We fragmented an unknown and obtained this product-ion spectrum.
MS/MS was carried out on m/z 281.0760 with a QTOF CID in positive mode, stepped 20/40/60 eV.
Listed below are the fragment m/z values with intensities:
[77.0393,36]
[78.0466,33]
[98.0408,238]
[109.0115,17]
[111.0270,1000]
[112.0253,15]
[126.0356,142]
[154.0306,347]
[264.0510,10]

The [M+H]+ assignment implies a neutral mass of 281.0760 - 1.0073 = 280.0687 Da.
Even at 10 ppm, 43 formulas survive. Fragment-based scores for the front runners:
C13H13FN2O2S +2.0 ppm, 100%
C10H14F2N2O3S -2.1 ppm, 100%
C10H11F3N2O4 +5.8 ppm, 100%
Fragments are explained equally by C13H13FN2O2S and C10H11F3N2O4; identified formula C13H13FN2O2S (+2.0 ppm, RDBE 8).
Top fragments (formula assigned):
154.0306 C7H5FNO2+, loss of C6H9NS
126.0356 C6H5FNO+, loss of C7H9NOS
98.0408 C5H5FN+, loss of C8H9NO2S
The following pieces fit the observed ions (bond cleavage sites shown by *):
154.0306 *C(=O)Cn1cc(F)ccc1=O
126.0356 *Cn1cc(F)ccc1=O
Identified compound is 2-(5-fluoro-2-oxo-1,2-dihydropyridin-1-yl)-N-[(3-methylthiophen-2-yl)methyl]acetamide; C13H13FN2O2S; Cc1ccsc1CNC(=O)Cn1cc(F)ccc1=O
